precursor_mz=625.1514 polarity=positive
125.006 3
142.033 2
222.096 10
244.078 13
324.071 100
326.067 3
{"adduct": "[2M+Na]+", "neutral_mass": "301.0806", "formula": "C13H19NO3S2", "fragments": "324.071 C13H19NNaO3S2+, 244.078 C12H15NNaOS+, 222.096 C12H16NOS+", "smiles": "Cc1ccsc1C(=O)NC1CCCC(S(C)(=O)=O)C1", "instrument": "Bruker timsTOF Pro 2", "collision_energy": "60 eV", "ccs": "236.0"}
